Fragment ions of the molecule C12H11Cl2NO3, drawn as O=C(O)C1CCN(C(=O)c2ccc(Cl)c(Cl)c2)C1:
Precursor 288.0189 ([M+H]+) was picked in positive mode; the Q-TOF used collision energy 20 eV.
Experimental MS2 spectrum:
strong (>30%): 172.956 [C7H3Cl2O+]
medium (5-30%): 98.060 [C5H8NO+] 270.009 [C12H10Cl2NO2+] 288.019 [C12H12Cl2NO3+]
weak (<5%): 70.065 [C4H8N+]
Collision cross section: 161.8
